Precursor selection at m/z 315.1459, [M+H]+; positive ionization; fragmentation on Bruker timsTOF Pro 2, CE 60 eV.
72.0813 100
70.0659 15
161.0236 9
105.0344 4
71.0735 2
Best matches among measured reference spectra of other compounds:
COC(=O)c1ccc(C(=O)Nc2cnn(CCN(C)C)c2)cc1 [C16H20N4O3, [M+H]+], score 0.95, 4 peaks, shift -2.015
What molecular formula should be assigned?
C16H18N4O3
Can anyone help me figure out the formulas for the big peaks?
161.0236 C9H5O3+; 105.0344 C7H5O+; 72.0813 C4H10N+; 70.0659 C4H8N+
Annotated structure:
CN(C)CCn1ccc(NC(=O)c2coc3cc(O)ccc23)n1
